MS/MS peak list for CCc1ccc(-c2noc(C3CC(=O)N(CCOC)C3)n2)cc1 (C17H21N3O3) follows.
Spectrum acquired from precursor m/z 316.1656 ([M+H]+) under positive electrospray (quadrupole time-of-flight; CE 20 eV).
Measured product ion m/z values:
s, >30% | 284.1402 [C16H18N3O2+]
m, 5-30% | 110.0606 [C6H8NO+] 138.0555 140.0710 [C7H10NO2+] 142.0870 [C7H12NO2+] 170.0820 316.1657 [C17H22N3O3+]
w, <5% | 88.0762 [C4H10NO+] 112.0761 [C6H10NO+] 147.0926 [C9H11N2+]
Collision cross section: 181.5
